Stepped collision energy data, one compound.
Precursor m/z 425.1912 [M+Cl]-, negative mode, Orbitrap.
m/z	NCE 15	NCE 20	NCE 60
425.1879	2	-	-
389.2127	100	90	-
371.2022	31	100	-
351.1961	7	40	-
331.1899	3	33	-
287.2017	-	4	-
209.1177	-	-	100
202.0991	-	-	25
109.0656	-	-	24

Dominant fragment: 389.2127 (C20H31F2O5-) at low energy, 209.1177 (C12H17O3-) at high energy.
Fragments	389.2127 C20H31F2O5-, 371.2022 C20H29F2O4-, 351.1961 C20H28FO4-, 331.1899 C20H27O4-, 209.1177 C12H17O3-, 202.0991 C13H14O2-, 109.0656 C7H9O-
Formula	C20H32F2O5
Smiles	CCCCC(F)(F)C1(O)CCC2C(CC(=O)C2CCCCCCC(=O)O)O1
Name	Lubiprostone
